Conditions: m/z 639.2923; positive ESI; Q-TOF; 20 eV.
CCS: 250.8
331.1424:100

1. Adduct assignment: [2M+Na]+
2. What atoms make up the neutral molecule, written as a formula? C19H20N2O2
3. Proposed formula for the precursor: C38H40N4NaO4+
